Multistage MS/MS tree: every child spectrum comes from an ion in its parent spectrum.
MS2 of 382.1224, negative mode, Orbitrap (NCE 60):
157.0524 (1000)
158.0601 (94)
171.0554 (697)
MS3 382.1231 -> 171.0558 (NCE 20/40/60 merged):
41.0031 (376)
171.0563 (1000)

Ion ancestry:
C20H20N3O3S- -(C10H13NO2S)-> C10H7N2O-
{"adduct": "[M-H]-", "formula": "C20H21N3O3S", "smiles": "O=c1ccc(-c2ccccc2)nn1CCNS(=O)(=O)CCc1ccccc1"}
